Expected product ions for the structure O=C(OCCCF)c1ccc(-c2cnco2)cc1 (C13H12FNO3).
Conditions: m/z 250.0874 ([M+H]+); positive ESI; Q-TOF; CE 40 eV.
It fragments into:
intense (30-100%) at m/z 91.055, 107.050 [C4H8FO2+], 117.058, 135.045, 190.050 [C10H8NO3+].
moderate (5-30%) at m/z 77.038 [C6H5+], 103.055 [C8H7+], 116.050, 144.045, 147.044 [C9H7O2+], 149.024, 162.056.
Ion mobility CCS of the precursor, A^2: 166.1
